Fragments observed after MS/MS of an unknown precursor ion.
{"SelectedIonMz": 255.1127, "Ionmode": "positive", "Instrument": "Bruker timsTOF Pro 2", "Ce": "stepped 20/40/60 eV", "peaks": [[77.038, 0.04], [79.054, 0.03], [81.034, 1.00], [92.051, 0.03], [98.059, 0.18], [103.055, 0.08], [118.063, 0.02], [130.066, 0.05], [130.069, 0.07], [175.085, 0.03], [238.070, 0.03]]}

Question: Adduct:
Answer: [M+H]+
Question: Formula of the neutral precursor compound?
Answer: C15H14N2O2
Question: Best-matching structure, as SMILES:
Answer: N#Cc1ccc(CCC(=O)NCc2ccco2)cc1
